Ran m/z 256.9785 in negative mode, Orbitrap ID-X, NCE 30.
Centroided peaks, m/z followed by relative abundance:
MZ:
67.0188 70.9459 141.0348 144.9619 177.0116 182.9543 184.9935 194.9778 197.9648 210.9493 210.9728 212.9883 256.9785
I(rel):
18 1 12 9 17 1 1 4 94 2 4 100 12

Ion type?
[M-H]-
Formula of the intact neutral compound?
C11H8Cl2O3
Identify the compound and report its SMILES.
O=C(O)C1CC1C(=O)c1ccc(Cl)c(Cl)c1
